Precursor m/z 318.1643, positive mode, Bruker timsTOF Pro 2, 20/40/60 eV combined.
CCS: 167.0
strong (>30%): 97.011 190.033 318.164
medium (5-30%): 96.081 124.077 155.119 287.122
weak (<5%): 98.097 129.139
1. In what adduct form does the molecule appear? [M+H]+
2. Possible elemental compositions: C13H26ClF2NO3 (+0.3 ppm), C9H25ClFN7S (+1.7 ppm), C17H23N3OS (+2.6 ppm), C14H21F2N3O3 (+6.1 ppm); 31 CHNOPSFCl formulas within 10 ppm
3. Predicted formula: C17H23N3OS
4. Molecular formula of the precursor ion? C17H24N3OS+
5. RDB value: 8
6. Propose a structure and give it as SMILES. CNCC1CCCN(C(=O)c2cccn2Cc2cccs2)C1
7. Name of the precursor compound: methyl[(1-{1-[(thiophen-2-yl)methyl]-1H-pyrrole-2-carbonyl}piperidin-3-yl)methyl]amine
